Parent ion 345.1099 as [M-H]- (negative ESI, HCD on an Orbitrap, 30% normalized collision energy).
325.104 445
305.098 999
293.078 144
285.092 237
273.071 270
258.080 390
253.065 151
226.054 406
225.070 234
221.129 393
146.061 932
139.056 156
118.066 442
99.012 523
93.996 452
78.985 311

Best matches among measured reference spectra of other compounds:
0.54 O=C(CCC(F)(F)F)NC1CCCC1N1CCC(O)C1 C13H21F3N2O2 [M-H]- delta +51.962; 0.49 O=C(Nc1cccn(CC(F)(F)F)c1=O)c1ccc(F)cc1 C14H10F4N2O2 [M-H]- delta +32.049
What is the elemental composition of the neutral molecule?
C12H21F3N2O4S
Peak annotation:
325.104 C12H19F2N2O4S-; 305.098 C12H18FN2O4S-; 258.080 C11H16NO4S-; 226.054 C10H12NO3S-; 93.996 CH4NO2S-
IHD?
2
Please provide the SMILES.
COC1(CNC(=O)CCC(F)(F)F)CCN(S(C)(=O)=O)CC1
